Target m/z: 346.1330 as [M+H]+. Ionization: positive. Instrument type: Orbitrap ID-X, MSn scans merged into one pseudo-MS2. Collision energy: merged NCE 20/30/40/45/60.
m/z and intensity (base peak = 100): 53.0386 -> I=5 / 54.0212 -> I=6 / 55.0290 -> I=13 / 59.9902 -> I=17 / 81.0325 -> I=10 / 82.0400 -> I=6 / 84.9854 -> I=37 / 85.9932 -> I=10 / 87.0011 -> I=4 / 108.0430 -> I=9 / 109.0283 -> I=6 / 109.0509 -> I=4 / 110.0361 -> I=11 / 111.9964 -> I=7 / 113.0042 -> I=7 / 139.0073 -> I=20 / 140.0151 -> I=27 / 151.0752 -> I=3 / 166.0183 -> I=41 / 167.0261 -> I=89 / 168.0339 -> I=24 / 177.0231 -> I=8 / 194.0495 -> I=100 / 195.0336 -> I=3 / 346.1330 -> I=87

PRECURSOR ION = C16H20N5O2S+
FRAGMENTS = 194.0495 C7H8N5S+, 167.0261 C5H5N5S+, 166.0183 C5H4N5S+
FORMULA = C16H19N5O2S
SMILES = O(CCSc1nc2ncnc(N)c2[nH]1)c1ccc(OCCC)cc1
NAME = 8-{[2-(4-propoxyphenoxy)ethyl]sulfanyl}-9H-purin-6-amine
